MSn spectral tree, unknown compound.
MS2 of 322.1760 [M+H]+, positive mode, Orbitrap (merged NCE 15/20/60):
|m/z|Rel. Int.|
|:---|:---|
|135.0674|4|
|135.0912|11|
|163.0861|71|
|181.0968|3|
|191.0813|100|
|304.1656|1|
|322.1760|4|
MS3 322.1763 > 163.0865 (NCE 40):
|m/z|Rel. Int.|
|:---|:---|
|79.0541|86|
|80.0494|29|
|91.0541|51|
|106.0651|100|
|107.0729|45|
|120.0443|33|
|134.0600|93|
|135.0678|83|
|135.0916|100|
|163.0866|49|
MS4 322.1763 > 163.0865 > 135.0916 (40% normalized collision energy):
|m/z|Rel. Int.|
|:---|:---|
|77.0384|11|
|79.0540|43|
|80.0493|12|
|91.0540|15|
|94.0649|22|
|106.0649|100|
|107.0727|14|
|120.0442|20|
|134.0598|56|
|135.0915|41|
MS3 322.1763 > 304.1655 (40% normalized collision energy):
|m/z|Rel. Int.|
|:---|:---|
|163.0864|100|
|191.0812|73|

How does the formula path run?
C16H24N3O4+ -(C7H13NO3)-> C9H11N2O+ -(CO)-> C8H11N2+
C16H24N3O4+ -(H2O)-> C16H22N3O3+
Molecular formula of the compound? C16H23N3O4. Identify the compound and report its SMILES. CC(C)CC(NC(=O)Cn1nc2c(cc1=O)CCCC2)C(=O)O.
